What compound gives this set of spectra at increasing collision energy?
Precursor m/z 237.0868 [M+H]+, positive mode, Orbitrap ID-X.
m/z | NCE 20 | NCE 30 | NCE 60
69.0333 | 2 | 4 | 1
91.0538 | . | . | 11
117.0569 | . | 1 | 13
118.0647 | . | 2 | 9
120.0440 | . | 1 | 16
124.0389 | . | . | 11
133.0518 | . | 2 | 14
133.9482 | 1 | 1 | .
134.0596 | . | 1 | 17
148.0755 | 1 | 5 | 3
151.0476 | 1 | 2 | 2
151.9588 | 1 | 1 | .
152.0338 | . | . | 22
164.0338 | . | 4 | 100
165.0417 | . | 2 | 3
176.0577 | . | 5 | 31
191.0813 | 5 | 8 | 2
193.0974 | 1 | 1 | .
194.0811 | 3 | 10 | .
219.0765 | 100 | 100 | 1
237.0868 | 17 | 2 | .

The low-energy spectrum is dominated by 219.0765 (C11H11N2O3+), the high-energy spectrum by 164.0338 (C8H6NO3+).
Main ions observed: 219.0765 C11H11N2O3+, 194.0811 C10H12NO3+, 176.0577 C9H8N2O2+, 164.0338 C8H6NO3+, 152.0338 C7H6NO3+, 134.0596 C8H8NO+, 133.0518 C8H7NO+, 124.0389 C6H6NO2+
Provide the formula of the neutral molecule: C11H12N2O4
Top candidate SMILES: COc1ccc(C(=O)O)cc1N1CCNC1=O
